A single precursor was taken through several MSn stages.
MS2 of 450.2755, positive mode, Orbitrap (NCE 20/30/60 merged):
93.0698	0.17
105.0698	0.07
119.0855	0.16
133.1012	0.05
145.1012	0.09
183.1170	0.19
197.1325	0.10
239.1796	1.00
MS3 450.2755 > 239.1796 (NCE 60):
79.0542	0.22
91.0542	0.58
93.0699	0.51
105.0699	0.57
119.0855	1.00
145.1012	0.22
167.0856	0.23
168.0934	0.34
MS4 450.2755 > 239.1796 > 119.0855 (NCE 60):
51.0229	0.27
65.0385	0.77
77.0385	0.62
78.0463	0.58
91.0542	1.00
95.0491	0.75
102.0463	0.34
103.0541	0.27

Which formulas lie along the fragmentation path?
C27H36N3O3+ -(C9H13N3O3)-> C18H23+ -(C9H12)-> C9H11+
Adduct: [M+H]+
Formula: C27H35N3O3
Smiles: Cc1ccc(C23CC4CC(CC(C(=O)N5CCC6(CC5)NC(=O)N(C)C6=O)(C4)C2)C3)cc1C
